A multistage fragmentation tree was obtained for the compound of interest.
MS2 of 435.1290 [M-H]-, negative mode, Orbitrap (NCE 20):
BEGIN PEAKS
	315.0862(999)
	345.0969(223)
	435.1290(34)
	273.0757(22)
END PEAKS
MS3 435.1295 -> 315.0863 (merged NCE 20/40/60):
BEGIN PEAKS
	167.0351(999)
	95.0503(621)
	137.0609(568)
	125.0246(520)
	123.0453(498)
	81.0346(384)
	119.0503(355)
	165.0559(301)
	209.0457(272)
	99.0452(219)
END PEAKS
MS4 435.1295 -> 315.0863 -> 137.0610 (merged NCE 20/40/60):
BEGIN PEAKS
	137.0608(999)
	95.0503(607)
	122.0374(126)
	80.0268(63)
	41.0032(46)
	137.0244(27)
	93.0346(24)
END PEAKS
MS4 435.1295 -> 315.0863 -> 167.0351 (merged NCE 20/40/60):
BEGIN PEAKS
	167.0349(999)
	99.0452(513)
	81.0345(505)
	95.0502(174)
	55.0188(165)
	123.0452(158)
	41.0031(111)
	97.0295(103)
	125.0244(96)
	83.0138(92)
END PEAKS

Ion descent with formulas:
C21H23O10- -(C4H8O4)-> C17H15O6- -(C9H6O4)-> C8H9O2-
C21H23O10- -(C4H8O4)-> C17H15O6- -(C9H8O2)-> C8H7O4-
Question: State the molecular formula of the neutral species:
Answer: C21H24O10
Question: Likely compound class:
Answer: Linear 1,3-diarylpropanoids
Question: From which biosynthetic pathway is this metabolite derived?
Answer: Shikimates and Phenylpropanoids; Flavonoids; Chalcones
Question: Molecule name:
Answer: Nothofagin
Question: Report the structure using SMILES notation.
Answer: O=C(CCc1ccc(O)cc1)c1c(O)cc(O)c(C2OC(CO)C(O)C(O)C2O)c1O
